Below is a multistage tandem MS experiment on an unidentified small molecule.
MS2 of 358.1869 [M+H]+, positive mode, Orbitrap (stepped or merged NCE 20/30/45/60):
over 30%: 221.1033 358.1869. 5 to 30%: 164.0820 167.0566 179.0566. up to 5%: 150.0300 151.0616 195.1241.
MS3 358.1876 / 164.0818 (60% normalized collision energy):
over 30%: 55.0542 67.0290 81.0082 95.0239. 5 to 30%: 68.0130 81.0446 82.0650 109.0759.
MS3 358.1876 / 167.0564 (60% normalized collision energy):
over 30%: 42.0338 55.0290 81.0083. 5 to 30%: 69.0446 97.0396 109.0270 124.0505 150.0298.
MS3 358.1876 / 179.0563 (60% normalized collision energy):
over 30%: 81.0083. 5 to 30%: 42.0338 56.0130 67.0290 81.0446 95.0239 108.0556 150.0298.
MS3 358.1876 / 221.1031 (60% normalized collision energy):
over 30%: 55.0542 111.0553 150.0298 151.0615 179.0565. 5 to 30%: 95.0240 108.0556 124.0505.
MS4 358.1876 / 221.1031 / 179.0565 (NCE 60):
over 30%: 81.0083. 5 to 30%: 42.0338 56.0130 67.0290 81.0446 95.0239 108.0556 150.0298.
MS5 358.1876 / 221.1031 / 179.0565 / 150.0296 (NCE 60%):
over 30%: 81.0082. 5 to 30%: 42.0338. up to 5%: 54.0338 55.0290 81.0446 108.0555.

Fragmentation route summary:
C18H24N5O3+, minus C10H14N2O2 gives C8H10N3O+
C18H24N5O3+, minus C12H17NO gives C6H7N4O2+
C18H24N5O3+, minus C11H17NO gives C7H7N4O2+
C18H24N5O3+, minus C8H11NO gives C10H13N4O2+, minus C3H6 gives C7H7N4O2+, minus CH3N gives C6H4N3O2+
Q: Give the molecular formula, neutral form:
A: C18H23N5O3
Q: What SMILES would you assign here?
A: COc1ccc(NC(=O)Nc2cnc(OC)nc2N2CCCC2)c(C)c1
